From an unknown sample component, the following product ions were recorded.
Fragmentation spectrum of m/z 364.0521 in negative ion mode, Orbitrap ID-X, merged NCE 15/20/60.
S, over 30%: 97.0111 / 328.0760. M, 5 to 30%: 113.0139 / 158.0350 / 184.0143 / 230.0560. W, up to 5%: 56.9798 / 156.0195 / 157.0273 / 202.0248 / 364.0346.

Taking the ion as [M+Cl]-, the neutral mass is 364.0521 - 34.9694 = 329.0827 Da.
Accurate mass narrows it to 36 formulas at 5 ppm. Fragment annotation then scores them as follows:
C16H15N3O3S -2.2 ppm, 100%
C8H17ClFN7O2S -3.0 ppm, 91%
C9H15N9OS2 -4.3 ppm, 98%
C9H21ClN5O2PS -4.6 ppm, 89%
C9H15N9OS2 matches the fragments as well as C16H15N3O3S; still, the formula is C16H15N3O3S (-2.2 ppm, RDBE 11).
What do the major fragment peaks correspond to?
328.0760 C16H14N3O3S-, loss of hydrogen chloride (ClH)
230.0560 C11H8N3O3-, loss of C5H7ClS
184.0143 C9H2N3O2-, loss of C7H13ClOS
158.0350 C8H4N3O-, loss of C8H11ClO2S
156.0195 C8H2N3O-, loss of C8H13ClO2S
113.0139 C7HN2-, loss of C9H14ClNO3S
97.0111 C5H5S-, loss of C11H10ClN3O3
Annotation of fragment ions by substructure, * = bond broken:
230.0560 *C(=O)Nc1ccn2ncc(C(=O)OCC)c2c1
184.0143 *C(=O)Nc1ccn2ncc(C(*)=O)c2c1
113.0139 *c1ccn2ncc(*)c2c1
97.0111 *c1cc(C)cs1
Confirmed: CCOC(=O)c1cnn2ccc(NC(=O)c3cc(C)cs3)cc12 (C16H15N3O3S).
